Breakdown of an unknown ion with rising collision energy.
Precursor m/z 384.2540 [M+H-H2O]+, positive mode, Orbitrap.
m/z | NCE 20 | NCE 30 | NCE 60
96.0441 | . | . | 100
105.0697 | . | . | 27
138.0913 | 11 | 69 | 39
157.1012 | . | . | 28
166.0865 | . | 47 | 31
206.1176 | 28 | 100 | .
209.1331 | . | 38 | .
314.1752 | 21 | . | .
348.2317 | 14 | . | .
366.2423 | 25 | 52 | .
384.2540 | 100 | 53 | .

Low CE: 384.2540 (C24H34NO3+) most intense. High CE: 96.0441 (C5H6NO+) most intense.
1. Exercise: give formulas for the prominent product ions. 366.2423 C24H32NO2+; 348.2317 C24H30NO+; 314.1752 C19H24NO3+; 206.1176 C12H16NO2+; 96.0441 C5H6NO+
2. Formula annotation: C24H35NO4
3. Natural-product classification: Alkaloids; Pseudoalkaloids; Cytochalasan alkaloids
4. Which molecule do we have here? Aspochalasin D
5. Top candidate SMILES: CC1=CC2C=C(C)C(C)C3C(CC(C)C)NC(=O)C23C(=O)C=CC(O)C(O)CC1
